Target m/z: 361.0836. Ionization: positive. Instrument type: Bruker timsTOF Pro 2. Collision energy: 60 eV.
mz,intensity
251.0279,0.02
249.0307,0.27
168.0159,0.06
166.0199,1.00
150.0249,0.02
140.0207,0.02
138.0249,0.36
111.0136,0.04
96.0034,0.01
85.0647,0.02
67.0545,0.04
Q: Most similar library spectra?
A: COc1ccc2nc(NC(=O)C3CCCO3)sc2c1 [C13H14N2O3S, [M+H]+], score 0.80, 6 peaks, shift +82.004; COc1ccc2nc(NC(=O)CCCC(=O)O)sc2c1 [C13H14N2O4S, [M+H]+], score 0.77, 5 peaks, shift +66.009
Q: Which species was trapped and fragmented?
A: [M+H]+
Q: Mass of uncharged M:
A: 360.0755
Q: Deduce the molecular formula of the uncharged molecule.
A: C15H15F3N2O3S
Q: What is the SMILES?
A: c1(NC(=O)C2CCOCC2)nc2ccc(OCC(F)(F)F)cc2s1
